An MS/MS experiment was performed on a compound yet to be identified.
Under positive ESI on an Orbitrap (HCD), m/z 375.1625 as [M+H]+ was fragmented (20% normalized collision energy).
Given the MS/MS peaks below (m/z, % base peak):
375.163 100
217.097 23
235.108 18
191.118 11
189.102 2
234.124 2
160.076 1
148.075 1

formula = C19H20F2N4O2
smiles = CC(NC(=O)N1CC2CC(C1)c1cccc(=O)n1C2)c1c(F)cncc1F
